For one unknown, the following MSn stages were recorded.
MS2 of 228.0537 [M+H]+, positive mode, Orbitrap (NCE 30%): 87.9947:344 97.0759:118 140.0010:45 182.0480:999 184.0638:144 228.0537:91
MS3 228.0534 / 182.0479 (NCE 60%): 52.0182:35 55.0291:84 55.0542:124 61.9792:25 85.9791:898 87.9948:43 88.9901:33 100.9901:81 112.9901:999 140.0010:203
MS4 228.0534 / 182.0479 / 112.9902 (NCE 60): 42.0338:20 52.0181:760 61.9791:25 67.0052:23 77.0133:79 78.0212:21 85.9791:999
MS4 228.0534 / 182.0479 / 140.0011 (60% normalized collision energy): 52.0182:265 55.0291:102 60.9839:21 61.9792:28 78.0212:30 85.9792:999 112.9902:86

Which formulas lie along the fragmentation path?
C9H11ClN3O2+, minus CH2O2 gives C8H9ClN3+, minus C4H7N gives C4H2ClN2+
C9H11ClN3O2+, minus CH2O2 gives C8H9ClN3+, minus C3H6 gives C5H3ClN3+
{"formula": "C9H10ClN3O2", "smiles": "O=C(O)c1nc(N2CCCC2)ncc1Cl", "name": "5-chloro-2-(pyrrolidin-1-yl)pyrimidine-4-carboxylic acid"}
